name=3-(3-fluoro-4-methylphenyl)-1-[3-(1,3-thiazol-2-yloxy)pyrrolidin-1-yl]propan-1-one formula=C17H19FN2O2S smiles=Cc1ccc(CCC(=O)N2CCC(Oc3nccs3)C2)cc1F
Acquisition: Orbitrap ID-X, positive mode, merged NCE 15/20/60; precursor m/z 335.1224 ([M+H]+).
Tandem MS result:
+++ (30-100%): 70.0648 [C4H8N+]
++ (5-30%): 123.0601 [C8H8F+] / 234.1289 [C14H17FNO+] / 335.1220 [C17H20FN2O2S+]
+ (0-5%): 102.0005 [C3H4NOS+] / 137.0758 [C9H10F+]
